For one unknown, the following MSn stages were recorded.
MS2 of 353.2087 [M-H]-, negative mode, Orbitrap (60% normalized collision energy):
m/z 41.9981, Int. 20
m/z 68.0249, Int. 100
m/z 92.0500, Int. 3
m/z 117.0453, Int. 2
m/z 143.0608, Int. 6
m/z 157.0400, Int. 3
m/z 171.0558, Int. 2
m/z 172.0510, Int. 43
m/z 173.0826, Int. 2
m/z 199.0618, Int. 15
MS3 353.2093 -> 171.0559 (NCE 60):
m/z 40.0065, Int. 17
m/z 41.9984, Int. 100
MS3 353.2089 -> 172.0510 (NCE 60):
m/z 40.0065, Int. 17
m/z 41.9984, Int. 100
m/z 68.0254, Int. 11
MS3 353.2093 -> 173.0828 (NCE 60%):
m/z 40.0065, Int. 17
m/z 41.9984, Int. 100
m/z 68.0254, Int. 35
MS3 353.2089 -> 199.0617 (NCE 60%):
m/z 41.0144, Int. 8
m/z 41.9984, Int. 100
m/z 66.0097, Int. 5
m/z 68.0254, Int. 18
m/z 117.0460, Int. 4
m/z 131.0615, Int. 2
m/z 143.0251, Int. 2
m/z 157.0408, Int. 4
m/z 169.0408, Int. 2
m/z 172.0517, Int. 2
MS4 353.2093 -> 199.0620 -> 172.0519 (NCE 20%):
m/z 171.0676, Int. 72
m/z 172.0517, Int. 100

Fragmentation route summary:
C19H25N6O- -(C10H16N2O)-> C9H9N4-
C19H25N6O- -(C9H18N2)-> C10H7N4O- -(CHN)-> C9H6N3O-
Candidate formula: C19H26N6O. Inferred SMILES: C1C(N2CCCC2)CCCN1C(=O)Nc1cccc(Cn2cncn2)c1.
